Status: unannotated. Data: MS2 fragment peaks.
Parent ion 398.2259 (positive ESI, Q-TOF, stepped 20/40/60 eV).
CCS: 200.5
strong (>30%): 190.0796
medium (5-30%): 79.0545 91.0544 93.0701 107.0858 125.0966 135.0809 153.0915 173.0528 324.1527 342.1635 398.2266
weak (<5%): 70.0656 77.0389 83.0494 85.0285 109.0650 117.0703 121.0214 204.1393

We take [M+H]+, so the intact neutral weighs 398.2259 - 1.0073 = 397.2186 Da.
55 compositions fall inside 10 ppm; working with C20H29F2N3O3 (+2.3 ppm; RDBE 7).
Observed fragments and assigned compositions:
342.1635 C16H22F2N3O3+, loss of butene (C4H8)
324.1527 C16H20F2N3O2+, loss of C4H10O
190.0796 C7H10F2N3O+, loss of C13H20O2
153.0915 C9H13O2+, loss of C11H17F2N3O
135.0809 C9H11O+, loss of C11H19F2N3O2
125.0966 C8H13O+, loss of C12H17F2N3O2
107.0858 C8H11+, loss of C12H19F2N3O3
93.0701 C7H9+, loss of C13H21F2N3O3
79.0545 C6H7+, loss of C14H23F2N3O3
Output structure CC(C)(C)OC1CC(CC(=O)NC2(c3noc(C(F)F)n3)CCC2)C12CCC2, formula C20H29F2N3O3.
